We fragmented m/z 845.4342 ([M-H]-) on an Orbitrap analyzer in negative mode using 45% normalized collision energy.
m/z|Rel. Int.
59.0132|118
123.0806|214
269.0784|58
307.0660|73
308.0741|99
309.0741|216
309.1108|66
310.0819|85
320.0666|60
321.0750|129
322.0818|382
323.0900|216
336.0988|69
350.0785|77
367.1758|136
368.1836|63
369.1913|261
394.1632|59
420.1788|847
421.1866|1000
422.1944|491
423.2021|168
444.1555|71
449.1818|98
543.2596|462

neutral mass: 846.4415
formula: C46H62N4O11
fragments: 59.0132 C2H3O2-
smiles: COC1C=COC2(C)Oc3c(C)c(O)c4c(c3C2=O)C2=NC3(CCN(CC(C)C)CC3)NC2=C(NC(=O)C(C)=CC=CC(C)C(O)C(C)C(O)C(C)C(OC(C)=O)C1C)C4=O
name: Rifabutin
